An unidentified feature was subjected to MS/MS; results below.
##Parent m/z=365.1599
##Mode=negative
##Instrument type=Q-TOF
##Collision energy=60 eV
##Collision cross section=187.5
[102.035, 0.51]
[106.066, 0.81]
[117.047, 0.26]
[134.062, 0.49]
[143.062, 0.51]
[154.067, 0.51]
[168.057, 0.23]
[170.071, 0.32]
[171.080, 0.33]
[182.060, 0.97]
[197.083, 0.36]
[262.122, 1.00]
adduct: [M-H]-
formula: C18H21F3N4O
smiles: Cn1cc(Nc2cccc(NC(=O)C3CCCCC3C(F)(F)F)c2)cn1
